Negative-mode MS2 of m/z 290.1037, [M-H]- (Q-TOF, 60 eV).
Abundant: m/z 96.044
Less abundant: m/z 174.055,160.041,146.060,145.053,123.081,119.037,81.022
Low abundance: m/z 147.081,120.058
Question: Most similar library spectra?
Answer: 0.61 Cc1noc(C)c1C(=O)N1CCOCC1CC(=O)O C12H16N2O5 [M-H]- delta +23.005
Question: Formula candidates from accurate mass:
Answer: C15H17NO5 (+1.0 ppm), C8H20ClF2N5S (+4.7 ppm), C8H14FN7O4 (+6.3 ppm); 27 CHNOPSFCl formulas within 10 ppm
Question: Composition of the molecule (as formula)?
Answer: C15H17NO5
Question: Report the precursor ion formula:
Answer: C15H16NO5-
Question: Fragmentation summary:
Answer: 174.055 C10H8NO2-; 146.060 C9H8NO-; 145.053 C9H7NO-; 123.081 C8H11O-; 120.058 C8H8O-; 96.044 C5H6NO-
Question: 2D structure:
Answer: Cc1oc(C(C)C)cc1C(=O)NCc1ccc(C(=O)O)o1
